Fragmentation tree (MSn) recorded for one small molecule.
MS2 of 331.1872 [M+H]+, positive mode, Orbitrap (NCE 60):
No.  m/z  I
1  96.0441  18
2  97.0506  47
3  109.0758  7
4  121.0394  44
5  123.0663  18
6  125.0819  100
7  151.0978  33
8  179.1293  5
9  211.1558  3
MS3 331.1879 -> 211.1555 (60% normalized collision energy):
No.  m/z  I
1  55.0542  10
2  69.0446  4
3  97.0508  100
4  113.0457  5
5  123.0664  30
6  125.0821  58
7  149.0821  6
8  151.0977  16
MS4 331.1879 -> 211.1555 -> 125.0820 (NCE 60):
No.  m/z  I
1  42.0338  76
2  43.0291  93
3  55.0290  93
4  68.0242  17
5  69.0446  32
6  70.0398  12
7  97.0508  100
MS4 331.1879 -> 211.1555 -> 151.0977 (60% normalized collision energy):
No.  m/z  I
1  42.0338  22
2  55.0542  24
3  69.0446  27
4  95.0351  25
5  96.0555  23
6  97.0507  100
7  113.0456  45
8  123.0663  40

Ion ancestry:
C16H23N6O2+ -(C6H4N2O)-> C10H19N4O+ -(C5H10O)-> C5H9N4+
C16H23N6O2+ -(C6H4N2O)-> C10H19N4O+ -(C3H8O)-> C7H11N4+
1. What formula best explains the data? C16H22N6O2
2. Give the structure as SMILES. CCn1c(C(=O)Nc2ccccn2)nnc1N1CCC(OC)CC1
